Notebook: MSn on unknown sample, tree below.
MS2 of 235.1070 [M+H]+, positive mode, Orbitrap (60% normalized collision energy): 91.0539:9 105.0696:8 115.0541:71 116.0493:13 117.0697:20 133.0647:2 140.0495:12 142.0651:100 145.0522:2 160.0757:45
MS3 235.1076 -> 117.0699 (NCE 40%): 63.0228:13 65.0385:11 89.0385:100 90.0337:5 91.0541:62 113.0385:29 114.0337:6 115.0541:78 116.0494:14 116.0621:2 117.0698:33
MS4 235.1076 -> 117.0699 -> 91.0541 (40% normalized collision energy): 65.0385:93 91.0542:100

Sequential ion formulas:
C12H15N2O3+ -(C3H6N2O3)-> C9H9+ -(C2H2)-> C7H7+
{"formula": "C12H14N2O3", "smiles": "O=C(O)CNC(=O)N1CCc2ccccc2C1", "name": "2-[(1,2,3,4-tetrahydroisoquinoline-2-carbonyl)amino]acetic acid"}
